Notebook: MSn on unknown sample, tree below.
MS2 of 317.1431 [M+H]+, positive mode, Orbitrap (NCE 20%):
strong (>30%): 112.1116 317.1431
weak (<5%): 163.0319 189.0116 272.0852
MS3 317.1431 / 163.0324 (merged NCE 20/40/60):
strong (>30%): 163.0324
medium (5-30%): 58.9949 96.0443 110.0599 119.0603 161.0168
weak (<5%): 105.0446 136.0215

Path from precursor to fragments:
C16H21N4OS+, minus C8H14N2O gives C8H7N2S+
1. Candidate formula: C16H20N4OS
2. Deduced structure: CCN1CCC(NC(=O)c2cnc(-c3ccccn3)s2)CC1
